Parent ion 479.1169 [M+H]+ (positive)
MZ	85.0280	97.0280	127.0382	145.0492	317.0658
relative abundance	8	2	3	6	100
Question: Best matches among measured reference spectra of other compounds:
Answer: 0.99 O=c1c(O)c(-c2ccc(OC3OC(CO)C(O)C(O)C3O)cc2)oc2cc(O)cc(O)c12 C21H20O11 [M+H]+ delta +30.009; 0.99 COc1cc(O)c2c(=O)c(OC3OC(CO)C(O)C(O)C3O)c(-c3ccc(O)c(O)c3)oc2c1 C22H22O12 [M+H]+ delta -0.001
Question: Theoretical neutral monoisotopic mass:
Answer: 478.1111
Question: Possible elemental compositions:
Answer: C24H24F2O4S2 (+2.5 ppm), C22H22O12 (-3.1 ppm), C20H29ClFN2O2PS2 (+3.3 ppm); 217 CHNOPSFCl formulas within 5 ppm
Question: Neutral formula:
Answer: C22H22O12
Question: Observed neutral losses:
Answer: C6H10O5 (an anhydrohexose) to 317.0658
Question: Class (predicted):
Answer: Flavonoid glycosides
Question: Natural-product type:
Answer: Shikimates and Phenylpropanoids; Flavonoids
Question: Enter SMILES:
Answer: COc1cc(-c2oc3cc(O)cc(O)c3c(=O)c2OC2OC(CO)C(O)C(O)C2O)ccc1O
Question: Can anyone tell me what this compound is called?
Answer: isorhamnetin-3-O-glucoside
Question: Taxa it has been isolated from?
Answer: Ginkgo biloba, Brassica rapa, Anthyllis onobrychoides, Warburgia stuhlmannii and 64 more
Question: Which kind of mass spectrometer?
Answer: Orbitrap ID-X
Question: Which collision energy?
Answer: NCE 15
